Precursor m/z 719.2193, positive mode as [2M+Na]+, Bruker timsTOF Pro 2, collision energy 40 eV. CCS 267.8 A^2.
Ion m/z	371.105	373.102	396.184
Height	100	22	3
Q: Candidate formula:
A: C17H18ClFN4O
